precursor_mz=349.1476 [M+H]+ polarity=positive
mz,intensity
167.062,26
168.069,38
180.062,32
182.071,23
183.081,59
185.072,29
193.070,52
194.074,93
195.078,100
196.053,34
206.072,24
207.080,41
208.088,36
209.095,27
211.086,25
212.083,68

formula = C17H18F2N4O2
fragments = 206.072 C13H8N3+, 182.071 C11H8N3+
smiles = N#Cc1cnc2ccc(OC(F)F)cc2c1N1CCN(CCO)CC1
instrument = Bruker timsTOF Pro 2
collision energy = 60 eV
ccs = 181.7
